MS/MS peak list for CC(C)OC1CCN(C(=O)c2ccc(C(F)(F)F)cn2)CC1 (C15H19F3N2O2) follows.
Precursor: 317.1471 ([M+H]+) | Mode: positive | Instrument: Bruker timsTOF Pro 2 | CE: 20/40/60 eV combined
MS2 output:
[126.015,9]
[146.022,100]
[164.032,6]
[174.016,16]
[203.043,14]
[257.090,64]
[275.101,2]
[317.148,6]
Collision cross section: 170.4
